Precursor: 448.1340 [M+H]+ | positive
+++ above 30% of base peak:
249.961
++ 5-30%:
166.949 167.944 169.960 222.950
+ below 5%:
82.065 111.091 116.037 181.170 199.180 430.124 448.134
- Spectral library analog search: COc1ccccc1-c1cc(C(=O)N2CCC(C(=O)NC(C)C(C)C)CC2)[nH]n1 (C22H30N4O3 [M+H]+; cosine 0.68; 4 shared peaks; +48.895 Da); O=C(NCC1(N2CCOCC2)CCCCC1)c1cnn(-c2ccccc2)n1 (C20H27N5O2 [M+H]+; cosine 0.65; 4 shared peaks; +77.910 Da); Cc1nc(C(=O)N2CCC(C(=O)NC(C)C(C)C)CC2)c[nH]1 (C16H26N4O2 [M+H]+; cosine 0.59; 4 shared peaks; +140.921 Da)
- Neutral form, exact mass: 447.1270
- Formula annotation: C20H26BrN5O2
- Formula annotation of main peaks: 249.961 C9H5BrN3O+; 181.170 C11H21N2+; 169.960 C6H5BrN+; 167.944 C6H3BrN+; 166.949 C7H4Br+; 111.091 C6H11N2+
- Rings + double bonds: 10
- Output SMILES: CCCC(C)NC(=O)C1CCCN(C(=O)c2ccc(Br)cc2-n2cncn2)C1
- MS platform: Orbitrap ID-X
- CE: NCE 20/30/60 merged
